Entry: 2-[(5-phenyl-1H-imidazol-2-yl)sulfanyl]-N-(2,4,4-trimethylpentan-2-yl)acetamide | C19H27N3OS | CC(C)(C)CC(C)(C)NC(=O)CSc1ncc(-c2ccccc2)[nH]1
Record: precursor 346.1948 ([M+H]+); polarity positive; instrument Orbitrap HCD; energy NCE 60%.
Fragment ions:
57.0696 21
117.0569 35
141.0695 20
148.0213 4
175.0322 100
176.0401 6
189.0479 23
217.0430 26
